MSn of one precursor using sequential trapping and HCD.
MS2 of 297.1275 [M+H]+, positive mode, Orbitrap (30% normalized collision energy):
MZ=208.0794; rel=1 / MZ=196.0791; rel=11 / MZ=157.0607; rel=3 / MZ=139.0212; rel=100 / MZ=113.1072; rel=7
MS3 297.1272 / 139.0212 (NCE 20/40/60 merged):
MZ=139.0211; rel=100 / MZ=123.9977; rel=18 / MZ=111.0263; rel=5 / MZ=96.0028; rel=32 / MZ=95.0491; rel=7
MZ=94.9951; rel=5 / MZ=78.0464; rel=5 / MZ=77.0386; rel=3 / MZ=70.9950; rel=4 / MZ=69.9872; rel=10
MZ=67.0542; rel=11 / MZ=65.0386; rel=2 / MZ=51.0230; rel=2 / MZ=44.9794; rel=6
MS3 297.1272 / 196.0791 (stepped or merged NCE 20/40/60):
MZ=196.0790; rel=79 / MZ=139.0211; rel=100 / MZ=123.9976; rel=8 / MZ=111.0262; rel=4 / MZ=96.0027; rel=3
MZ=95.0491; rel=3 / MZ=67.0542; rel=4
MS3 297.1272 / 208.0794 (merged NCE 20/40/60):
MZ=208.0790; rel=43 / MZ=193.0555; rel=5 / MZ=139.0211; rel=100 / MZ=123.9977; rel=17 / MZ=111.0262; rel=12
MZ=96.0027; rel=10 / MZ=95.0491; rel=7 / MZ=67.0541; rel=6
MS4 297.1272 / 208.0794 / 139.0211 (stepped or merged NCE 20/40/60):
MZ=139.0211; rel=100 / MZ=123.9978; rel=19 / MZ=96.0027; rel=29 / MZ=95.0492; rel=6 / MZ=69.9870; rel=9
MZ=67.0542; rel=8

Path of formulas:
C14H21N2O3S+, minus C7H14N2O2 gives C7H7OS+
C14H21N2O3S+, minus C4H7NO2 gives C10H14NOS+
C14H21N2O3S+, minus C3H7NO2 gives C11H14NOS+, minus C4H7N gives C7H7OS+
1. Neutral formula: C14H20N2O3S
2. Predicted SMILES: C1CCN(C(=O)c2ccc(CC)s2)CCN1CC(=O)O
